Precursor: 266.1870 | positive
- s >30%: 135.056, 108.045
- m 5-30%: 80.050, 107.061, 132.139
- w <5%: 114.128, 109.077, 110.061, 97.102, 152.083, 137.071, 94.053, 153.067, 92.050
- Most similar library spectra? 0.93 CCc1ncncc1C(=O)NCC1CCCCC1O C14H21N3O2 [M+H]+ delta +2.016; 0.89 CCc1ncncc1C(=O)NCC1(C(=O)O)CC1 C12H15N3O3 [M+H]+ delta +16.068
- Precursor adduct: [M+H]+
- Formulas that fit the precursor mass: C7H23N9S (0.0 ppm), C14H23N3O2 (+2.6 ppm), C7H20FN9O (+8.4 ppm); 7 CHNOPSFCl formulas within 10 ppm
- Formula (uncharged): C14H23N3O2
- Annotate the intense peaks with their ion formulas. 135.056 C7H7N2O+, 132.139 C7H18NO+, 108.045 C6H6NO+, 107.061 C6H7N2+, 80.050 C5H6N+
- Which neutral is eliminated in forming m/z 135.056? C7H17NO
- Translate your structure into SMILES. CCc1ncncc1C(=O)NCC(CC)(CC)CO
- Instrument: Bruker timsTOF Pro 2
- CE: 40 eV
- CCS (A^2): 169.1
